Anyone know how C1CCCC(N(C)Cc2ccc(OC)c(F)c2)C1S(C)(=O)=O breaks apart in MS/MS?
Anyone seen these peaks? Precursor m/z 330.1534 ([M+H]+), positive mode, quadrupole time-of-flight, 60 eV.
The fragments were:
No.|Mass|Intensity|annotation
1|139.0558|100|C8H8FO+
2|77.0388|19|C6H5+
3|105.0339|18|C7H5O+
4|96.0372|13|C6H5F+
5|109.0450|8|C7H6F+
6|124.0324|7|C7H5FO+
7|91.0548|5|C7H7+
